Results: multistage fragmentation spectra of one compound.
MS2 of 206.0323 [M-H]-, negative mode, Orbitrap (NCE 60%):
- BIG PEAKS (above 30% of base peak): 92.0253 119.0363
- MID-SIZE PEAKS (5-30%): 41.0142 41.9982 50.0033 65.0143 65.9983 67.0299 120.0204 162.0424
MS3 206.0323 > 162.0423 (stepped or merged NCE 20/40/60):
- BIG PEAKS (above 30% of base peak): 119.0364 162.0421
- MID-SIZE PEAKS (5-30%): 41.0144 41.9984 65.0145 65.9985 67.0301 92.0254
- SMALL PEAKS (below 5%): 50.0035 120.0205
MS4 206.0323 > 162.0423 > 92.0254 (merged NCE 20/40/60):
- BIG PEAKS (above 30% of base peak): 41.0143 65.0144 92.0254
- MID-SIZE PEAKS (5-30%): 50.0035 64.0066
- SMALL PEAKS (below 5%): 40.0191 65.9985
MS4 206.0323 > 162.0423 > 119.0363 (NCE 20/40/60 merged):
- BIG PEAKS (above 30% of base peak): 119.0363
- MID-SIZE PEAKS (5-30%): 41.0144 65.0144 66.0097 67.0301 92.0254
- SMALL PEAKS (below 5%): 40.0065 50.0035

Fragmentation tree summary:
C7H4N5O3- -(CO2)-> C6H4N5O- -(CHNO)-> C5H3N4-
Write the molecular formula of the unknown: C7H5N5O3
Identity: pterin-6-carboxylic acid
Elucidated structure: Nc1nc(=O)c2nc(C(=O)O)cnc2[nH]1
What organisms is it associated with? Capsicum annuum
